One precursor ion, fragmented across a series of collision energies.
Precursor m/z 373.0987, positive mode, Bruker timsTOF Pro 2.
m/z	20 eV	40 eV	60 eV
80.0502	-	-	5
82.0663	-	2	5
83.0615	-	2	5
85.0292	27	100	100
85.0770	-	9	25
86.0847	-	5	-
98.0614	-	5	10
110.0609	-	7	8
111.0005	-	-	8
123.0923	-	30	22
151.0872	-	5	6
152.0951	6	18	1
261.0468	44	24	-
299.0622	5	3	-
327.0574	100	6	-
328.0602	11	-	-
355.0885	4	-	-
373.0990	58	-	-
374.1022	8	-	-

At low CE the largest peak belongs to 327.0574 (C14H16ClN2O3S+); by high CE, 85.0292 (C4H5O2+) is largest.
Selected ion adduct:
[M+H]+
Top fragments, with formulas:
327.0574 C14H16ClN2O3S+; 261.0468 C10H14ClN2O2S+; 152.0951 C8H12N2O+; 123.0923 C7H11N2+; 85.0770 C4H9N2+; 85.0292 C4H5O2+
Provide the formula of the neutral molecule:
C16H21ClN2O4S
Top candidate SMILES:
CCOC1CC1C(=O)N1CCN(S(=O)(=O)c2ccccc2Cl)CC1
